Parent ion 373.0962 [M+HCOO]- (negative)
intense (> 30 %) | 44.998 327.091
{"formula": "C18H17ClN2O2", "fragments": "327.091 C18H16ClN2O2-", "smiles": "Cn1cc(C(O)CNC(=O)c2cccc(Cl)c2)c2ccccc21", "instrument": "Orbitrap ID-X", "collision_energy": "NCE 15%"}
